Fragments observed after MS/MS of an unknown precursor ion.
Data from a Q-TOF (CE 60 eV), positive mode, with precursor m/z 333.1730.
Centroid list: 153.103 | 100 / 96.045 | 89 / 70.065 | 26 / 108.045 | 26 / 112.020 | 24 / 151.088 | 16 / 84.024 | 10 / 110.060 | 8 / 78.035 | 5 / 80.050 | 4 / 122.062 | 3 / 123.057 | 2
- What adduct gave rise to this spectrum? [M+H]+
- Determine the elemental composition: C17H21FN4O2
- Can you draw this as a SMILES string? CN(C)Cc1cc(OC2CCN(C(=O)c3cc(F)c[nH]3)C2)ccn1
